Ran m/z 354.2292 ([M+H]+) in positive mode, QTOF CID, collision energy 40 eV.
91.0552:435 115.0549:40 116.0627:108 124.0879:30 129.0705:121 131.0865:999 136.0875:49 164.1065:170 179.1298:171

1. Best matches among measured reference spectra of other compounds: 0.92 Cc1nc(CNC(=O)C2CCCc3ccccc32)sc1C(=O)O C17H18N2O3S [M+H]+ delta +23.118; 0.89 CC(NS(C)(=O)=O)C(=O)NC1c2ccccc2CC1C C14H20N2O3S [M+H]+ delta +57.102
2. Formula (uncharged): C20H27N5O
3. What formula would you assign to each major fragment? 179.1298 C9H15N4+, 131.0865 C10H11+, 91.0552 C7H7+
4. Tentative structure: Cc1cc(N2CCN(CC(=O)NC(c3ccccc3)C3CC3)CC2)n[nH]1
